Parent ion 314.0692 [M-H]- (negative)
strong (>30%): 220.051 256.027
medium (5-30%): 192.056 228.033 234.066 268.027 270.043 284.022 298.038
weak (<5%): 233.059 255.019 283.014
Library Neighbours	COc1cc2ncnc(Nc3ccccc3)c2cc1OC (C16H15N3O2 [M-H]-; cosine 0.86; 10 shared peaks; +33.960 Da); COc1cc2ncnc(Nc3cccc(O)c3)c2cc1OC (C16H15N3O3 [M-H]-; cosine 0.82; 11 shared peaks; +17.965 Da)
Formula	C16H14ClN3O2
Rdbe	11
Smiles	n1cnc(Nc2cccc(Cl)c2)c2cc(OC)c(OC)cc12
Name	Tyrphostin
Instrument	Orbitrap ID-X
Collision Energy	NCE 60
